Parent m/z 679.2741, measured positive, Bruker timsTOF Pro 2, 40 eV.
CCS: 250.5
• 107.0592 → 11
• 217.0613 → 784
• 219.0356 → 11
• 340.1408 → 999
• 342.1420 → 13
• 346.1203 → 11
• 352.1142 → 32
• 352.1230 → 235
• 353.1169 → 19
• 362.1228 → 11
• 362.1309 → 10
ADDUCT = [2M+H]+
FORMULA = C17H17N5O3
PRECURSOR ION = C34H35N10O6+
FRAGMENTS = 340.1408 C17H18N5O3+, 217.0613 C11H9N2O3+
NAME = 5-methyl-3-[(3-{1H,4H,5H,6H,7H-pyrazolo[4,3-c]pyridine-5-carbonyl}phenoxy)methyl]-1,2,4-oxadiazole
SMILES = n1oc(C)nc1COc1cccc(C(=O)N2CCc3[nH]ncc3C2)c1
